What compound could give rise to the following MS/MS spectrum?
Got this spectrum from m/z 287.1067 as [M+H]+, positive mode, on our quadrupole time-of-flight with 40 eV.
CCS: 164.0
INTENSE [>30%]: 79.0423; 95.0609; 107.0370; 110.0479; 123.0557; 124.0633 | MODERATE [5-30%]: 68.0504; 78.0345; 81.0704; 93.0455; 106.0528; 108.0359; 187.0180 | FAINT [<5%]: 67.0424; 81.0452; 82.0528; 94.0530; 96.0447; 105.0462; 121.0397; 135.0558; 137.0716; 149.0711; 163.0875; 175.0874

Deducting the [M+H]+ adduct from the precursor gives 287.1067 - 1.0073 = 286.0994 Da.
Got 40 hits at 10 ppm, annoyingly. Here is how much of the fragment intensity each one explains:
C11H16FN4O2P -0.2 ppm, 100%
C12H16ClFN4O -0.9 ppm, 100%
C10H12F2N6O2 +1.6 ppm, 100%
C12H18N2O4S +2.4 ppm, 100%
C13H11FN6O +5.5 ppm, 100%
Fragments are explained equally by C12H18N2O4S and C10H12F2N6O2; identified formula C12H18N2O4S (+2.4 ppm, RDBE 5).
Formulas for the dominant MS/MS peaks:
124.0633 C6H8N2O+, loss of C6H11O3S
123.0557 C6H7N2O+, loss of C6H12O3S
107.0370 C6H5NO+, loss of C6H14NO3S
95.0609 C5H7N2+, loss of C7H12O4S
79.0423 C5H5N+, loss of C7H14NO4S
Assign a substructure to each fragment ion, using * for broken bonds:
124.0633 *Nc1cccnc1OC
123.0557 *Nc1cccnc1OC
107.0370 *c1cccnc1OC
95.0609 *Nc1cccnc1*
Matched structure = N-(2-methoxypyridin-3-yl)-1-(oxan-2-yl)methanesulfonamide, C12H18N2O4S, COc1ncccc1NS(=O)(=O)CC1CCCCO1
